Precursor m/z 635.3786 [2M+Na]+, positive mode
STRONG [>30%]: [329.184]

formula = C17H26N2O3
fragments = 329.184 C17H26N2NaO3+
instrument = Bruker timsTOF Pro 2
collision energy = stepped 20/40/60 eV
ccs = 272.7
